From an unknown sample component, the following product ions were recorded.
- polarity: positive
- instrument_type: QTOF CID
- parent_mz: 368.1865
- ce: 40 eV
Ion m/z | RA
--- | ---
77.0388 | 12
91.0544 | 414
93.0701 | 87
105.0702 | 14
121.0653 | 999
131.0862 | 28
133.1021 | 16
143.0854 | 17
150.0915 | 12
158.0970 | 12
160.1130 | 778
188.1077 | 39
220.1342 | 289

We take [M+H]+, so the intact neutral weighs 368.1865 - 1.0073 = 367.1792 Da.
Got 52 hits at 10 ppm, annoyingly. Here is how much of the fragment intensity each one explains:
C15H25N7O2S +0.5 ppm, 99%
C19H26FNO5 -0.8 ppm, 99%
C22H25NO4 +2.4 ppm, 99%
Candidate C22H25NO4 preferred (+2.4 ppm, RDBE 11); candidates such as C15H25N7O2S achieve the same coverage only with more heteroatom kinds.
Main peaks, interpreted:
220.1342 C13H18NO2+, loss of C9H8O2
188.1077 C12H14NO+, loss of C10H12O3
160.1130 C11H14N+, loss of C11H12O4
121.0653 C8H9O+, loss of C14H17NO3
93.0701 C7H9+, loss of C15H17NO4
91.0544 C7H7+, loss of C15H19NO4; benzyl/tropylium
Interpreted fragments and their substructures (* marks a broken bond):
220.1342 *N1CCC(C(=O)OC)(c2ccccc2)CC1
160.1130 *N1CCC(*)(c2ccccc2)CC1
121.0653 *Cc1ccccc1OC
93.0701 *Cc1ccccc1*
Conclusion: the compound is COC(=O)C1(c2ccccc2)CCN(C(=O)Cc2ccccc2OC)CC1, formula C22H25NO4.
